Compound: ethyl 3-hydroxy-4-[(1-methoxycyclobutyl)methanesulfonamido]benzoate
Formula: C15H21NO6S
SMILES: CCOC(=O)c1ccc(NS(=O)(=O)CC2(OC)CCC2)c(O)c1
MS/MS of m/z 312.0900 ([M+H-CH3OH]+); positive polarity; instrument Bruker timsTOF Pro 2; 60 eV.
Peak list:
MZ = { 80.050, 115.055, 128.063, 136.040, 145.053, 146.061, 164.034, 190.051 };
int = { 41, 39, 45, 85, 58, 100, 40, 39 };
Ion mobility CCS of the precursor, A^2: 173.6
